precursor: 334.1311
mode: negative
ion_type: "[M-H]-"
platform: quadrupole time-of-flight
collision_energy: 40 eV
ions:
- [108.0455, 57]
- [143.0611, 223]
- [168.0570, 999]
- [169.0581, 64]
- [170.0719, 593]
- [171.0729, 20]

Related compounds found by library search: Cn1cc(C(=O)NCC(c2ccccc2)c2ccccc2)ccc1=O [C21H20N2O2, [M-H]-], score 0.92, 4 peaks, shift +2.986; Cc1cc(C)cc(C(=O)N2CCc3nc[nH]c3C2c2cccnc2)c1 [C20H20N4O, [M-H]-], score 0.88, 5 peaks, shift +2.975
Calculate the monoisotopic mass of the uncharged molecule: 335.1382
Possible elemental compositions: C18H17N5O2 (+0.5 ppm), C17H21NO6 (+4.4 ppm), C8H24ClFN7O2P (-5.3 ppm), C14H23ClFN3O3 (-8.4 ppm), C15H27ClNO3P (-9.9 ppm); 48 CHNOPSFCl formulas within 10 ppm
Determine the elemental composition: C18H17N5O2
Predicted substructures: amide, pyridine, imidazole
Which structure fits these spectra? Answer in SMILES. c12nc[nH]c1C(c1cccnc1)N(C(=O)c1cnc(C3CC3)o1)CC2
